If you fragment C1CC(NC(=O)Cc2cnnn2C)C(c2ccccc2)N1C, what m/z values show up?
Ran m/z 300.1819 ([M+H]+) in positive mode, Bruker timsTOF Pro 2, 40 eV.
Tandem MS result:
[160.1125, 100]; [117.0703, 53]; [158.0969, 45]; [129.0703, 34]; [91.0550, 30];
[115.0548, 28]; [124.0509, 26]; [143.0733, 17]; [128.0610, 15]; [132.0817, 14];
[144.0810, 13]; [145.0888, 11]; [134.0967, 11]; [131.0860, 9]; [203.1182, 7];
[98.0606, 6]; [113.0714, 5]; [96.0451, 5]
